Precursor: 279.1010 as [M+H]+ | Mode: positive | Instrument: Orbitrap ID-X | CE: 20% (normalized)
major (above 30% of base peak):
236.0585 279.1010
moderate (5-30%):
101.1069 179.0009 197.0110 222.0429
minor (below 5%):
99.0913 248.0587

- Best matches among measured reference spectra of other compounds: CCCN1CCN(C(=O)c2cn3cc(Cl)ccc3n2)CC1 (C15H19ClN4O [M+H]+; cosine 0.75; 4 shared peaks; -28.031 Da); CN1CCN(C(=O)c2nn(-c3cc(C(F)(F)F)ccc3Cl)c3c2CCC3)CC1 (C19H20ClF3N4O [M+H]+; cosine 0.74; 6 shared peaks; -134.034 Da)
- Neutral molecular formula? C13H15ClN4O
- Give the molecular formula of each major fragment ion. 236.0585 C11H11ClN3O+; 222.0429 C10H9ClN3O+; 179.0009 C8H4ClN2O+; 101.1069 C5H13N2+
- Detected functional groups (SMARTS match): amide; tertiary amine; benzene ring; piperazine; pyrazole; aryl chloride
- What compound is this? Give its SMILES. CN1CCN(C(=O)c2n[nH]c3ccc(Cl)cc23)CC1
